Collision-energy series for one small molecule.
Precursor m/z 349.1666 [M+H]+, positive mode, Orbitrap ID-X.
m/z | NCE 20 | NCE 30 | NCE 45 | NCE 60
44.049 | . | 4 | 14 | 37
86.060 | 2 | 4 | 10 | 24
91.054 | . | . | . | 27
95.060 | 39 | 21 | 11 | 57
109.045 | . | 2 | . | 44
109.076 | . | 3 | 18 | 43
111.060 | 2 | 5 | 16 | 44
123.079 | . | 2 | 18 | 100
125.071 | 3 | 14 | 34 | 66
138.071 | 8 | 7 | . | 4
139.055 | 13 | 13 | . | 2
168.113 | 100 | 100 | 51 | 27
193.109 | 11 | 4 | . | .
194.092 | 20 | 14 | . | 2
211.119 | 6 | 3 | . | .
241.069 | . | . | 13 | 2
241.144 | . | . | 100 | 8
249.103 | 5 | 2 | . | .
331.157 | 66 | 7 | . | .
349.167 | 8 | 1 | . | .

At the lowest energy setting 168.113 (C8H14N3O+) is the base peak; at the highest, 123.079 (C6H9N3+) is.
Identify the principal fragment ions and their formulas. 331.157 C17H20FN4O2+; 241.144 C14H17N4+; 194.092 C9H12N3O2+; 193.109 C9H13N4O+; 168.113 C8H14N3O+; 139.055 C8H8FO+; 125.071 C6H9N2O+; 123.079 C6H9N3+
From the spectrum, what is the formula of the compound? C17H21FN4O3
Can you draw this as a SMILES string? Cn1cc(C2CN(C(=O)NCc3ccc(CO)c(F)c3)CCO2)cn1
